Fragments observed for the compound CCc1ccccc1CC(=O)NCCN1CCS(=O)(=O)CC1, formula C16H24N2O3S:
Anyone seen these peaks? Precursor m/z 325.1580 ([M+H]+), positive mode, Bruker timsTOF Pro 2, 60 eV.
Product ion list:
m_z = [77.0391,79.0548,91.0545,103.0542,104.0620,115.0554,117.0707,119.0859]
I = [6,5,49,8,6,7,31,100]
label = ["C6H5+","C6H7+","C7H7+","C8H7+","C8H8+","C9H7+","C9H9+","C9H11+"]
